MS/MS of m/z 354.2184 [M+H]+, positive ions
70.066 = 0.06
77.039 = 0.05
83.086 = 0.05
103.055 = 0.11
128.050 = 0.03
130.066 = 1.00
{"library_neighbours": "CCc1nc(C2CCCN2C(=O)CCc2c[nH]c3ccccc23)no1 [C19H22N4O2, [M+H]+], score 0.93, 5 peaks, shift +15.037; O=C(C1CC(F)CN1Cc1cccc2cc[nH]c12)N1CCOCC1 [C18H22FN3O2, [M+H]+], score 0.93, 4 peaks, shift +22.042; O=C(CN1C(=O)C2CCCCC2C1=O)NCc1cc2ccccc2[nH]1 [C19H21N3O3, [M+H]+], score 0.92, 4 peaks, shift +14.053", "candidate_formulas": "C21H27N3O2 (+2.3 ppm), C15H32ClN3O4 (+8.5 ppm), C18H28F5N (-8.7 ppm); 31 CHNOPSFCl formulas within 10 ppm", "formula": "C21H27N3O2", "precursor_ion": "C21H28N3O2+", "fragments": "130.066 C9H8N+, 83.086 C6H11+, 77.039 C6H5+, 70.066 C4H8N+", "smiles": "O=C(NCc1cc2ccccc2[nH]1)C1CCCN1C(=O)C1CCCCC1", "instrument": "Bruker timsTOF Pro 2", "collision_energy": "60 eV", "ccs": "186.1"}
